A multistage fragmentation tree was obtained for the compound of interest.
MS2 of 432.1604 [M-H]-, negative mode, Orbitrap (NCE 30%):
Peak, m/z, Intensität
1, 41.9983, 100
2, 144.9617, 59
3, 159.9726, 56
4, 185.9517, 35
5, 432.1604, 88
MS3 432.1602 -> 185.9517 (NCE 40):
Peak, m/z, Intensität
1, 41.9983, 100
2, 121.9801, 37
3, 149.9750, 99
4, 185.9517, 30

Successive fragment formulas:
C23H28Cl2N3O- -(C16H26N2)-> C7H2Cl2NO-
Question: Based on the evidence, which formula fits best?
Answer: C23H29Cl2N3O
Question: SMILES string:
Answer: CCCCN1CCC(N(Cc2ccccc2)C(=O)Nc2ccc(Cl)c(Cl)c2)CC1
Question: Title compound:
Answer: NAcM-OPT
